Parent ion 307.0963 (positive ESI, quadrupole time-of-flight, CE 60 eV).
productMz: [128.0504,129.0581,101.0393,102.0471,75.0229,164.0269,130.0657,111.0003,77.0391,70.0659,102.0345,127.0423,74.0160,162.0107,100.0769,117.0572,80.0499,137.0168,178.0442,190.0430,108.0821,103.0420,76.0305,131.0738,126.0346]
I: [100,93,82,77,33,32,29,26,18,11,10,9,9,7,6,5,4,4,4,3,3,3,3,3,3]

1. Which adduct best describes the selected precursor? [M+H]+
2. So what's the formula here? C14H15ClN4O2
3. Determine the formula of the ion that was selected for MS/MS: C14H16ClN4O2+
4. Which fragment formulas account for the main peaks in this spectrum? 111.0003 C6H4Cl+, 77.0391 C6H5+, 75.0229 C6H3+, 74.0160 C6H2+, 70.0659 C4H8N+
5. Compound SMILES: n1nn(-c2ccc(Cl)cc2)cc1CN1CCCC1C(=O)O
